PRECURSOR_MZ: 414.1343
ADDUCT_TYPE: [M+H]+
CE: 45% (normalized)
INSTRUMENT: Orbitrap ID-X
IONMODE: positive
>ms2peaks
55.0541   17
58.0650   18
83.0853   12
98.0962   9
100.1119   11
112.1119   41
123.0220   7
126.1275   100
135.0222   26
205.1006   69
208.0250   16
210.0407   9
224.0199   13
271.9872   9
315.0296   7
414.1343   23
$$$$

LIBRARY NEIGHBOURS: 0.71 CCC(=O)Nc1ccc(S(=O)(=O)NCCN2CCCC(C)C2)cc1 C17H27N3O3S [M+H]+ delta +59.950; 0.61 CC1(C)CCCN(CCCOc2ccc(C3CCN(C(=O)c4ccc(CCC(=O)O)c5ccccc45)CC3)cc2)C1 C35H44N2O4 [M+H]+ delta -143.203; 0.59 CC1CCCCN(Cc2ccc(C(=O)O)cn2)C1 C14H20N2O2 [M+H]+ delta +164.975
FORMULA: C18H27N3O2S3
RDBE: 7
NAME: N-[2-(2-METHYLPIPERIDIN-1-YL)ETHYL]-5-[4-(PROPAN-2-YL)-1,3-THIAZOL-2-YL]THIOPHENE-2-SULFONAMIDE
SMILES: CC(C)c1csc(-c2ccc(S(=O)(=O)NCCN3CCCCC3C)s2)n1
